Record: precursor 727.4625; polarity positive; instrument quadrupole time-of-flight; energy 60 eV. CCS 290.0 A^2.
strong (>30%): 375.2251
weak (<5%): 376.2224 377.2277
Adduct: [2M+Na]+
Formula: C19H32N2O4
Fragments: 375.2251 C19H32N2NaO4+
